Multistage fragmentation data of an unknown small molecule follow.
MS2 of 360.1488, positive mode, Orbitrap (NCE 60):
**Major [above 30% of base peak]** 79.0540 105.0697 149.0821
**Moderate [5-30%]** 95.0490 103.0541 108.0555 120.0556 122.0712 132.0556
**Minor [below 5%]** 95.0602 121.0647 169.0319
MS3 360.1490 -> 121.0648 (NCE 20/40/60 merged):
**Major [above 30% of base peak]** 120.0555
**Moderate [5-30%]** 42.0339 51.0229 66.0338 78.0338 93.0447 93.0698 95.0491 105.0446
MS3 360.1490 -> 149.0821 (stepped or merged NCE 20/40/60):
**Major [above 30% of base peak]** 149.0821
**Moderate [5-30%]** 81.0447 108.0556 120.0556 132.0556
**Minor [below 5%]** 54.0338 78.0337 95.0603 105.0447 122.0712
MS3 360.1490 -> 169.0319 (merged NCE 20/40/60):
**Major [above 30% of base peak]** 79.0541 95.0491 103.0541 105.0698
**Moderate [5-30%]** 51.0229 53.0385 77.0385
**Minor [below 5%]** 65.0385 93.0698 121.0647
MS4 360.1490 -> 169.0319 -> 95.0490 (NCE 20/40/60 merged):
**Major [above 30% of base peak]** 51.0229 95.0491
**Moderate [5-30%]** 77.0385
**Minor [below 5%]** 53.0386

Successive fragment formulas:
C17H22N5O2S+ -(C10H13NO2S)-> C7H9N4+
C17H22N5O2S+ -(C9H13N5)-> C8H9O2S+
In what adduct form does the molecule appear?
[M+H]+
Identify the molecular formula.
C17H21N5O2S
In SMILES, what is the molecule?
Cc1cc2c(NC(C)c3cccc(S(=O)(=O)N(C)C)c3)nccn2n1
